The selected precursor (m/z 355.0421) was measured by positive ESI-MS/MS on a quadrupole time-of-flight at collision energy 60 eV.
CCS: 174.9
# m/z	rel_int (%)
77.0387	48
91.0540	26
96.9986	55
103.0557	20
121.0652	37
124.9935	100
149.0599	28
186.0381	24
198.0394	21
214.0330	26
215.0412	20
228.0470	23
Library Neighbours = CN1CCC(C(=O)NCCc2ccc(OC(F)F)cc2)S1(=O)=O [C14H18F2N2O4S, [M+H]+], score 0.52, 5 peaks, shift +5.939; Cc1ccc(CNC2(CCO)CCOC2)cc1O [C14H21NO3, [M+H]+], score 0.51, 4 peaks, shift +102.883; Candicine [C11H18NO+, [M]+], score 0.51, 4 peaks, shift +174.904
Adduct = [M+H]+
Neutral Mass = 354.0344
Candidate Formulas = C10H11FN2O11 (+0.4 ppm), C14H14N2O5S2 (+1.2 ppm), C14H15ClN4OS2 (-7.8 ppm), C13H14Cl2F6 (-8.1 ppm); 158 CHNOPSFCl formulas within 10 ppm
Formula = C14H14N2O5S2
Diagnostic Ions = 77.0387 = phenyl
Groups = carboxylic acid; amide; sulfonamide; benzene ring; thiophene
Smiles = Cc1cc(C(=O)O)cc(S(=O)(=O)Nc2ccsc2C(N)=O)c1C
